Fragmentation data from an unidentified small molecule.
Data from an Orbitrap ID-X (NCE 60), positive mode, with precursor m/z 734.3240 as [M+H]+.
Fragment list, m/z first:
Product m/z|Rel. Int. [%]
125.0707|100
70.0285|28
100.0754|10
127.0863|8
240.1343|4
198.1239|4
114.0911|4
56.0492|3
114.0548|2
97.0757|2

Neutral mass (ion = [M+H]+): 734.3240 - 1.0073 = 733.3167 Da.
Of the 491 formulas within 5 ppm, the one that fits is C40H49Cl2N5O4 (+0.8 ppm, RDBE 18).
Fragment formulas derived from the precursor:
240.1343 C11H18N3O3+, loss of C29H32Cl2N2O
198.1239 C9H16N3O2+, loss of C31H34Cl2N2O2
127.0863 C6H11N2O+, loss of C34H39Cl2N3O3
125.0707 C6H9N2O+, loss of C34H41Cl2N3O3
114.0911 C6H12NO+, loss of C34H38Cl2N4O3
100.0754 C5H10NO+, loss of C35H40Cl2N4O3; methylene-morpholinium
70.0285 C3H4NO+, loss of C37H46Cl2N4O3
Product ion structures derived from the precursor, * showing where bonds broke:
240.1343 *C(=O)N1CCN(CC(=O)N2CCOCC2)CC1
Ontology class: Phenylpropanoids and polyketides / Stilbenes
Candidate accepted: O(CC)c1cc(C(C)(C)C)ccc1C1=NC(C)(c2ccc(Cl)cc2)C(C)(c2ccc(Cl)cc2)N1C(=O)N1CCN(CC(=O)N2CCOCC2)CC1, C40H49Cl2N5O4.
